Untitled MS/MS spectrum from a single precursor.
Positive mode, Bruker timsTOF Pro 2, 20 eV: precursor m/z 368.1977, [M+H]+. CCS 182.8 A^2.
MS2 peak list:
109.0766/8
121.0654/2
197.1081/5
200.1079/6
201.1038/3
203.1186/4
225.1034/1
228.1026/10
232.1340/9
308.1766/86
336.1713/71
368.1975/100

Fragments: 336.1713 C20H22N3O2+, 308.1766 C19H22N3O+, 232.1340 C14H18NO2+, 228.1026 C14H14NO2+, 203.1186 C12H15N2O+, 200.1079 C13H14NO+, 197.1081 C13H13N2+, 109.0766 C6H9N2+
Formula: C21H25N3O3
Rdbe: 11
Groups: amide, methoxy, benzene ring, pyridine, piperidine
Smiles: COC(C(=O)N1CCCC(C(=O)Nc2cccc(C)n2)C1)c1ccccc1
